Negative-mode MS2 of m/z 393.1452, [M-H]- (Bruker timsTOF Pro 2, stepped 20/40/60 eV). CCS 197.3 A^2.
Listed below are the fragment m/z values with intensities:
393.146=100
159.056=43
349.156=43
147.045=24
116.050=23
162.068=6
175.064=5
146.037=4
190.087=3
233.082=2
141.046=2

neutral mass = 394.1529
formula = C22H22N2O5
smiles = C1CN(C(=O)c2cc3ccccc3[nH]2)C(CC(=O)O)c2cc(OC)c(OC)cc21
